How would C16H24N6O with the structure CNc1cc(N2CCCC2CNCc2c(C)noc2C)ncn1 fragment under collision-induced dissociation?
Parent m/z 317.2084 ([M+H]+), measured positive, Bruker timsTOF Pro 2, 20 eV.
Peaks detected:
30-100% | 317.2094 [C16H25N6O+] 191.1300 [C10H15N4+]
5-30% | 208.1564 [C10H18N5+] 110.0608 [C6H8NO+]
0-5% | 300.1825 [C16H22N5O+] 206.1409 [C10H16N5+]
